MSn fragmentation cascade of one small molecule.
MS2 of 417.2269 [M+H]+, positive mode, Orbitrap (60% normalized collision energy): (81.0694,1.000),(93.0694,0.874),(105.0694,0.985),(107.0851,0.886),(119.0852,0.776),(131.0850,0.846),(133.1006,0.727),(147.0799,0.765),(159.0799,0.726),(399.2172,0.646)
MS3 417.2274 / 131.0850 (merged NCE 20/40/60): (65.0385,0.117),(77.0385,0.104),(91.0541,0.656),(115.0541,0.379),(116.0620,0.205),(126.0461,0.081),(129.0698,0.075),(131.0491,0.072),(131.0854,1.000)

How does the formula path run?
C24H33O6+, minus C14H22O6 gives C10H11+
Which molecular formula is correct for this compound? C24H32O6. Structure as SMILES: CC12CCC(O)CC1CCC1C2C(=O)C(O)C2(C)C(c3ccc(=O)oc3)CCC12O.
